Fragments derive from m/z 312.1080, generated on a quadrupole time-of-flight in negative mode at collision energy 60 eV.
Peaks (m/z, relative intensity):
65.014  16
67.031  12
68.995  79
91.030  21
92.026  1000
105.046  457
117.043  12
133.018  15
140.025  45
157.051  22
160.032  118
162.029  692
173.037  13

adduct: [M-H]-
formula: C13H14F3N5O
groups: methoxy; pyrrolidine; imidazole; pyrimidine; trifluoromethyl
smiles: COC1CC(c2ncc[nH]2)N(c2nccc(C(F)(F)F)n2)C1
